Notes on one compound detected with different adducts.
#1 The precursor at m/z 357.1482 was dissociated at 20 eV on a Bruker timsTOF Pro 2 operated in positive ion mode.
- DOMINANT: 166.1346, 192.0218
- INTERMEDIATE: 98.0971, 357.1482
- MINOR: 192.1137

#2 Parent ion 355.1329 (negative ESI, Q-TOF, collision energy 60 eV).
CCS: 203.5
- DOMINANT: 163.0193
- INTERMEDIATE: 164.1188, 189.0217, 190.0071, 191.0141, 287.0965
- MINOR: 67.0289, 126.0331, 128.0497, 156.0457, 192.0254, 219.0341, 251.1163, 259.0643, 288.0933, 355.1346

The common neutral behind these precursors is 356.1409 from 357.1482 as [M+H]+, 356.1402 from 355.1329 as [M-H]-.
What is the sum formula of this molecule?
C19H21ClN4O
Which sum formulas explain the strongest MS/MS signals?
from the [M-H]- precursor, 287.0965 C16H16ClN2O-, 219.0341 C11H8ClN2O-, 190.0071 C10H5ClNO-, 189.0217 C10H6ClN2-, 164.1188 C9H14N3-
What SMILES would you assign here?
Cc1[nH]c2ccc(Cl)cc2c1C(=O)N1CCC(Cn2cccn2)CC1
